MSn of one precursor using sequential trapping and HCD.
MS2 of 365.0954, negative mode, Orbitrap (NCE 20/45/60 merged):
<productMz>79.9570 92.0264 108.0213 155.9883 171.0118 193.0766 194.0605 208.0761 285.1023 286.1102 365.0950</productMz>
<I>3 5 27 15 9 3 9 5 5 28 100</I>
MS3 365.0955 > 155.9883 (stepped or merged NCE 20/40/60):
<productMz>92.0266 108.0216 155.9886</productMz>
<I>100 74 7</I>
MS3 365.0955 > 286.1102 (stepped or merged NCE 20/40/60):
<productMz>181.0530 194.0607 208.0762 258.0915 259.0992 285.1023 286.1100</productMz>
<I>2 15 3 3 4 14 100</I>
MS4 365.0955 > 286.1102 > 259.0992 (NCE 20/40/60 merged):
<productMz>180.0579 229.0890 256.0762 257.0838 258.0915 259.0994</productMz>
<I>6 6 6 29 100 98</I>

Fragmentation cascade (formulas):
C20H17N2O3S- -(C14H13N2)-> C6H4O3S-
{"adduct": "[M-H]-", "formula": "C20H18N2O3S", "smiles": "COc1ccc(S(=O)(=O)Nc2ccccc2C=Cc2ccncc2)cc1"}
